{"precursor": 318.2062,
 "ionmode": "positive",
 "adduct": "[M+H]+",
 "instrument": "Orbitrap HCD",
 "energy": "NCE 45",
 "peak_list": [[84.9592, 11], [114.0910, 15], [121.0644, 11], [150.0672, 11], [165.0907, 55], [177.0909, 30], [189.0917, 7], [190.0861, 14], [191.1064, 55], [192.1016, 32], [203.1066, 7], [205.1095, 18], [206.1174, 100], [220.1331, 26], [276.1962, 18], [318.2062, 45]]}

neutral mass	317.1991
formula	C19H27NO3
rdbe	7
groups	ketone, methoxy, tertiary amine, benzene ring
smiles	COc1cc2c(cc1OC)C1C(CC(C)C)C(=O)CCN1CC2
